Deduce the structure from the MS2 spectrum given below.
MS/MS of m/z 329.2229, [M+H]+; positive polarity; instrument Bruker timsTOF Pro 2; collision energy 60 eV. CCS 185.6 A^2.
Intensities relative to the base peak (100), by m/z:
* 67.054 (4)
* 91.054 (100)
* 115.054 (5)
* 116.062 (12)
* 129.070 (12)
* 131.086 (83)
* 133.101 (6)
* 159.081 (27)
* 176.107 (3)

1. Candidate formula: C20H28N2O2
2. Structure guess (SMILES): O=C(NC1CCCC1N1CCC(O)C1)c1cccc2c1CCCC2
